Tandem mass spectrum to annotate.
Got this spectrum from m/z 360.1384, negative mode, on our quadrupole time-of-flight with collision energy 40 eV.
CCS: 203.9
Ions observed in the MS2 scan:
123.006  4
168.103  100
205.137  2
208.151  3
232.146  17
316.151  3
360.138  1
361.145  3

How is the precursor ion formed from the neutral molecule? [M-H]-. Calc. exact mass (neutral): 361.1460. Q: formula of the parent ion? C18H22N3O3S-. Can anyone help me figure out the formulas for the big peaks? 316.151 C17H22N3OS-, 232.146 C13H18N3O-, 168.103 C9H14NO2-. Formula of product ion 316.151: C17H22N3OS-. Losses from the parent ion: CO2 (carbon dioxide) to 316.151. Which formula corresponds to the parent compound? C18H23N3O3S. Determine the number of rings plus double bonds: 9. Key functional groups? carboxylic acid; tertiary amine; pyrrolidine; thiophene. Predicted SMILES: C12CCCCC1N(CCCc1nc(-c3cccs3)no1)C(C(=O)O)C2.
